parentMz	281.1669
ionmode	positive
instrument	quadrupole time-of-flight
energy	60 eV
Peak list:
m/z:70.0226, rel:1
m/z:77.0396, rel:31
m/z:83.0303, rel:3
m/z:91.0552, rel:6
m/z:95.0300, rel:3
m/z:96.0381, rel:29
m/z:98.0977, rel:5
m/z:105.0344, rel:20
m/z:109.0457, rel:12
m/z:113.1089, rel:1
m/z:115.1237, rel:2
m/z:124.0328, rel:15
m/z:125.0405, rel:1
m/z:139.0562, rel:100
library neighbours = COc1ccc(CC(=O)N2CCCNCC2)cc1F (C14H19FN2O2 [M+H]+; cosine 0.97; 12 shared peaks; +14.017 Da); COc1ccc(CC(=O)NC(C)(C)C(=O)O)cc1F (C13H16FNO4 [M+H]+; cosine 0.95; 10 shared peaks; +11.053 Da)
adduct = [M+H]+
neutral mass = 280.1587
formula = C15H21FN2O2
precursor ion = C15H22FN2O2+
fragments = 139.0562 C8H8FO+; 124.0328 C7H5FO+; 109.0457 C7H6F+; 98.0977 C6H12N+; 96.0381 C6H5F+
diagnostic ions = 109.0457 = fluorobenzyl
smiles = C1C(C)NC(C)CN1C(=O)Cc1ccc(OC)c(F)c1
name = 1-(3,5-dimethylpiperazin-1-yl)-2-(3-fluoro-4-methoxyphenyl)ethan-1-one
